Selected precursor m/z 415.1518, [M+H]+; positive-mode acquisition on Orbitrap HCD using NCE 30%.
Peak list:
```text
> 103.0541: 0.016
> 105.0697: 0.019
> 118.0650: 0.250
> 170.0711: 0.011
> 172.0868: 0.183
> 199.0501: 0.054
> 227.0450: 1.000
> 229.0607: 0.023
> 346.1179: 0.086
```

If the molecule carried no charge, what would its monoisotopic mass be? 414.1440
Write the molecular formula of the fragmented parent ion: C22H19N6O3+
Mass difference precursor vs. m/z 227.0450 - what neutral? C10H12N4
Which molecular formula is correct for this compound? C22H18N6O3
Ring/double-bond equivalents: 17
What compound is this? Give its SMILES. o1nc(C)c2c(C(=O)NCc3ccccc3Cn3cncn3)cc(-c3ccco3)nc12
